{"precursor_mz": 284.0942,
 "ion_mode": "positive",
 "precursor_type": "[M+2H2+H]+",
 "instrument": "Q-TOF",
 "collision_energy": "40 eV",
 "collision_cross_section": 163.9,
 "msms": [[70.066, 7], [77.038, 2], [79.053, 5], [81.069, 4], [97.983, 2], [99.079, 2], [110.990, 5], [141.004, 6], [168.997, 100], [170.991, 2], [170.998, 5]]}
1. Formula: C13H13NO4S
2. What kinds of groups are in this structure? ester; amide; methoxy; furan; thiophene
3. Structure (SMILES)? COC(=O)c1ccc(C(=O)NC(C)c2ccco2)s1
